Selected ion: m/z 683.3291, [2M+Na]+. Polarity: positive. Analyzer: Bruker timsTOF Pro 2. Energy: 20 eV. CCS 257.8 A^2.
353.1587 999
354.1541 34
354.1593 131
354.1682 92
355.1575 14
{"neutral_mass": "330.1692", "formula": "C17H22N4O3"}
